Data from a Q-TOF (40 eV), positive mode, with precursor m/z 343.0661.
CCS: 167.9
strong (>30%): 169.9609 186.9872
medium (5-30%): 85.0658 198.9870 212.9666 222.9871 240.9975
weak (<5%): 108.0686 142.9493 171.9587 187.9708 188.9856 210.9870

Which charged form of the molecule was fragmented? [M+H]+. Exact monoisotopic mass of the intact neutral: 342.0579. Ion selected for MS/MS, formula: C14H20BrN2O3+. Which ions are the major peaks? 198.9870 C7H8BrN2+; 186.9872 C6H8BrN2+; 169.9609 C6H5BrN+. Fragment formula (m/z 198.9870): C7H8BrN2+. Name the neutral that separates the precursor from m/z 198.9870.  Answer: C7H12O3. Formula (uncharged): C14H19BrN2O3. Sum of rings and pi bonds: 6. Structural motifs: amide; pyridine; aryl bromide. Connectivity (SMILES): Cc1nc(NC(=O)CCOCC2CCCO2)ccc1Br.
